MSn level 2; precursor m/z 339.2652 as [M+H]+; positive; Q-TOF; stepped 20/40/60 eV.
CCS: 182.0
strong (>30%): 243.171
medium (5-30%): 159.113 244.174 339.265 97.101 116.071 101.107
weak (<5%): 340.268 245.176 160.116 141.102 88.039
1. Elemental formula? C19H34N2O3
2. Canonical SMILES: CC1CCCCC1OCC(=O)N1CCCN(C(=O)C(C)(C)C)CC1
